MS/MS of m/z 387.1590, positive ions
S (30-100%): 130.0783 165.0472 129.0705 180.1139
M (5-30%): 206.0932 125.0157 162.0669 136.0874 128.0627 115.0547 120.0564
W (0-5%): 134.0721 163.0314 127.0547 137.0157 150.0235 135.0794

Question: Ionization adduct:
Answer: [M+H]+
Question: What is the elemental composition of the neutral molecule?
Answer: C20H23ClN4O2
Question: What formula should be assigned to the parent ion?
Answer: C20H24ClN4O2+
Question: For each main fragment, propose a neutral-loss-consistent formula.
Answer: 165.0472 C10H10Cl+; 130.0783 C10H10+; 129.0705 C10H9+
Question: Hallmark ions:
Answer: 125.0157 = chlorobenzyl
Question: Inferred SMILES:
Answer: c1(C(NC(=O)Nc2cccnc2N2CCOCC2)C2CC2)ccc(Cl)cc1
Question: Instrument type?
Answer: Bruker timsTOF Pro 2
Question: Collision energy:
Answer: 40 eV
Question: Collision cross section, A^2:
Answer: 190.9
